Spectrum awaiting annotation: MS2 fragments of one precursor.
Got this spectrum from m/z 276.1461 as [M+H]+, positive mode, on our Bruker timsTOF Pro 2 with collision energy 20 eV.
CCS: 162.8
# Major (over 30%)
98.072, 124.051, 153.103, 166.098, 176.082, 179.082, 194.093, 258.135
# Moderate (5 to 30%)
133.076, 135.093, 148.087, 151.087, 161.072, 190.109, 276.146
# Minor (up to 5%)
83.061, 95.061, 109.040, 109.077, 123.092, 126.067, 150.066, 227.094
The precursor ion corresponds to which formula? C13H18N5O2+. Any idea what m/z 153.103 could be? C8H13N2O+. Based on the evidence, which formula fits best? C13H17N5O2. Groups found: amide, pyrazole. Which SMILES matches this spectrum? Cc1cc(NC(=O)C2CCOC2c2cnn(C)c2)[nH]n1.
